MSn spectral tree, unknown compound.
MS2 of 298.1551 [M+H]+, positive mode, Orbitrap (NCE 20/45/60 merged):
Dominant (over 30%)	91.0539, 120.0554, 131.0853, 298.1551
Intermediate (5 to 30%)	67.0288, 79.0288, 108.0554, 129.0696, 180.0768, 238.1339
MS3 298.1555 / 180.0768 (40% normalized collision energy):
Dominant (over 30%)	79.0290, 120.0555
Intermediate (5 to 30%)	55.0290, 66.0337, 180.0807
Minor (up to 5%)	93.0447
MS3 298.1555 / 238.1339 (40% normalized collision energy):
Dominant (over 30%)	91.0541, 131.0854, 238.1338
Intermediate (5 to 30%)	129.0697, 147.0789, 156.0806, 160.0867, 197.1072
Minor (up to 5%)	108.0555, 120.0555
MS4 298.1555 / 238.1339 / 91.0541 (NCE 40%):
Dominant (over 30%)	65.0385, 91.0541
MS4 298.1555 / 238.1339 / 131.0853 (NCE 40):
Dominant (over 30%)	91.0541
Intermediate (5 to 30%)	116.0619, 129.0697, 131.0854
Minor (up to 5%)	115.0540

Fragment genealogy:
C17H20N3O2+, minus C9H10 gives C8H10N3O2+
C17H20N3O2+, minus C2H4O2 gives C15H16N3+, minus C8H9N3 gives C7H7+
C17H20N3O2+, minus C2H4O2 gives C15H16N3+, minus C5H5N3 gives C10H11+
- MolecularFormula: C17H19N3O2
- Assigned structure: COC(=O)c1cc(C)nc(N2CCC(c3ccccc3)C2)n1
